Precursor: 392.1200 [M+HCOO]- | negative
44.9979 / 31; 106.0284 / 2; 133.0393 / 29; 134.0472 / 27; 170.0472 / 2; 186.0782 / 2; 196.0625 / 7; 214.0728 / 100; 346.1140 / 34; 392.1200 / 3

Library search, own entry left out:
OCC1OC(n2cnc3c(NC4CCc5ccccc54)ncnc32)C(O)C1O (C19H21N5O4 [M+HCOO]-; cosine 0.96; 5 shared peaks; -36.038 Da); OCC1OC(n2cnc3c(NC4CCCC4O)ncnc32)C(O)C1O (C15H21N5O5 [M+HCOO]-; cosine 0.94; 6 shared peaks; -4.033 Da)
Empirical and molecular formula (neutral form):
C15H17N5O5
Report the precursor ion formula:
C16H18N5O7-
Superclass/class:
Nucleosides, nucleotides, and analogues / Purine nucleosides
State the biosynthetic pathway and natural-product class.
Alkaloids / Pseudoalkaloids / Purine alkaloids
Assigned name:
Kinetin riboside
Canonical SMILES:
OCC1OC(n2cnc3c(NCc4ccco4)ncnc32)C(O)C1O
From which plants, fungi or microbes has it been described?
Cocos nucifera
Instrument:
Orbitrap ID-X
Collision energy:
merged NCE 15/20/60
